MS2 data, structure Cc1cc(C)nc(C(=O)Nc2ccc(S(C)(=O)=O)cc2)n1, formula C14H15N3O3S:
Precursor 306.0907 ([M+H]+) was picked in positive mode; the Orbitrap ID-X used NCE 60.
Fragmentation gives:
mz,intensity,formula
42.034,3,
66.034,12,
67.029,16,
80.050,4,
82.065,2,
107.061,16,C6H7N2+
125.071,100,
288.082,2,C14H14N3O2S+
